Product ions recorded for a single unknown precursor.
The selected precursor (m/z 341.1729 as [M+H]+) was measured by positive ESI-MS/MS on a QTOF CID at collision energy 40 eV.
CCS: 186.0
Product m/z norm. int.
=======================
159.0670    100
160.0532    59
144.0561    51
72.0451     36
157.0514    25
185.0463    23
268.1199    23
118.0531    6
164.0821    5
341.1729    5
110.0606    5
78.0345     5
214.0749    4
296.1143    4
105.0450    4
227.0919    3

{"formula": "C17H20N6O2", "smiles": "CN(C)C(=O)N1CCC(c2nc(-c3cnc4ccccn34)no2)CC1", "name": "4-(3-{imidazo[1,2-a]pyridin-3-yl}-1,2,4-oxadiazol-5-yl)-N,N-dimethylpiperidine-1-carboxamide"}
